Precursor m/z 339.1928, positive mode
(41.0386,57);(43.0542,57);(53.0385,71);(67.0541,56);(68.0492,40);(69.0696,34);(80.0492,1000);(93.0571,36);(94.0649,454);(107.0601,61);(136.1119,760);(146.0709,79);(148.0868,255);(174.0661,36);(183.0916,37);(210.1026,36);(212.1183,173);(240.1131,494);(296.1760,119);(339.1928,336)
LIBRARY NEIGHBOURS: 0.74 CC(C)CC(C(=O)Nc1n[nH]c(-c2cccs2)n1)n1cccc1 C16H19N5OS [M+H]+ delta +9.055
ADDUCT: [M+H]+
NEUTRAL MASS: 338.1855
CANDIDATE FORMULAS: C18H22N6O (0.0 ppm), C17H26N2O5 (+4.0 ppm), C16H27N4O2P (-4.8 ppm); 20 CHNOPSFCl formulas within 5 ppm
FORMULA: C18H22N6O
FRAGMENTS: 136.1119 C9H14N+; 107.0601 C6H7N2+; 94.0649 C6H8N+; 80.0492 C5H6N+; 68.0492 C4H6N+; 67.0541 C5H7+; 43.0542 C3H7+; 41.0386 C3H5+
SMILES: Cc1nnnn1-c1cccc(NC(=O)C(CC(C)C)n2cccc2)c1
INSTRUMENT: Orbitrap ID-X, MSn scans merged into one pseudo-MS2
COLLISION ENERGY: NCE 20/30/40/60 merged
